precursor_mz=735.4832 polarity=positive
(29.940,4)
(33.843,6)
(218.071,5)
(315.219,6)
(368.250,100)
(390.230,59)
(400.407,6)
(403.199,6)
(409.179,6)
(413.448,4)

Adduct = [2M+H]+
Neutral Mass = 367.2372
Formula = C21H29N5O
Smiles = Cc1c(CC(=O)N2CCCC3(CCN(C)CC3)C2)nnn1-c1ccccc1
Instrument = Bruker timsTOF Pro 2
Collision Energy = 60 eV
Ccs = 265.1
